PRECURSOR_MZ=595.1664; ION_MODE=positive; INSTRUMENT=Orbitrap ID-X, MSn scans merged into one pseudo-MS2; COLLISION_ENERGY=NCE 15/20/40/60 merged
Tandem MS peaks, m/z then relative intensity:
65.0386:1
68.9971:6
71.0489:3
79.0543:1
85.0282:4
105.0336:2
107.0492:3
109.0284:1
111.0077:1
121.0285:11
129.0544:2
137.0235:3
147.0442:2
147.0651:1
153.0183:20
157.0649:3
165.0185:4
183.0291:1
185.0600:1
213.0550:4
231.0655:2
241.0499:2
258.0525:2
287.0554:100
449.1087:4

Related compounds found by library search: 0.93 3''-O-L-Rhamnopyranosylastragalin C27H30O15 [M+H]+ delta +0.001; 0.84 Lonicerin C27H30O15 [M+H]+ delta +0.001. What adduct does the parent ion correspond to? [M+H]+. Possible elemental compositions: C19H32ClFN4O14 (+0.6 ppm), C27H30O15 (+1.1 ppm), C28H30Cl2F2N4O4 (-3.5 ppm), C30H28FN2O8P (+4.0 ppm), C37H32ClFS2 (-4.5 ppm); 448 CHNOPSFCl formulas within 5 ppm. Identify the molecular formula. C27H30O15. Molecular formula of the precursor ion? C27H31O15+. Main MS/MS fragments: 287.0554 C15H11O6+; 153.0183 C7H5O4+; 121.0285 C7H5O2+. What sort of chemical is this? Phenylpropanoids and polyketides > Flavonoids > Flavonoid glycosides. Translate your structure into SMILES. CC1OC(OC2C(Oc3cc(O)c4c(=O)c(O)c(-c5ccc(O)cc5)oc4c3)OC(CO)C(O)C2O)C(O)C(O)C1O. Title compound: kaempferol-7-O-hexosyl(1-2)deoxyhexoside. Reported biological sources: Camellia sinensis.
